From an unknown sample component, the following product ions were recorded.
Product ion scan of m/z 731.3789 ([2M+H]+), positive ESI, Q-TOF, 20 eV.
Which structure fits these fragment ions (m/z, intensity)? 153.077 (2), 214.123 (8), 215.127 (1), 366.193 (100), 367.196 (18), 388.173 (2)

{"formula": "C20H23N5O2", "smiles": "CCn1cnnc1CNC(=O)N1CC(OCc2cccc3ccccc23)C1"}
